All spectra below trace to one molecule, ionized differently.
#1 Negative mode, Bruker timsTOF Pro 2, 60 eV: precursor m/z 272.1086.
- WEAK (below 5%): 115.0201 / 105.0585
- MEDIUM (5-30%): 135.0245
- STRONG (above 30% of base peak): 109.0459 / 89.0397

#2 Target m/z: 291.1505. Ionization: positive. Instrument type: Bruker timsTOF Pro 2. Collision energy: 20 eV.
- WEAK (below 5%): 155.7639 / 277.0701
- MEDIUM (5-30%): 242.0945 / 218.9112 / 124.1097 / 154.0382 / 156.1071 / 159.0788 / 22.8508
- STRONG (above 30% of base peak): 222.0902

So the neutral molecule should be 273.1159 from 272.1086 as [M-H]-, 273.1167 from 291.1505 as [M+NH4]+.
Question: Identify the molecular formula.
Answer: C16H16FNO2
Question: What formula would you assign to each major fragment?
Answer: from the [M-H]- precursor, 109.0459 C7H6F-; 105.0585 C7H7N-; 89.0397 C7H5-
Question: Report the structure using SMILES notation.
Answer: COCc1cccc(NC(=O)Cc2cccc(F)c2)c1
